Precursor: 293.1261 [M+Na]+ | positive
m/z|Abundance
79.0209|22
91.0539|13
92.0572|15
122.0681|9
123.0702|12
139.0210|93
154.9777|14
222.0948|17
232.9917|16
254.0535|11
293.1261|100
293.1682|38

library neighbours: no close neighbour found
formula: C16H18N2O2
diagnostic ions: 91.0539 = benzyl/tropylium
groups: amide, benzene ring
smiles: CCc1ocnc1C(=O)N1CC(C)Cc2ccccc21
instrument: Orbitrap ID-X
collision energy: stepped or merged NCE 20/60
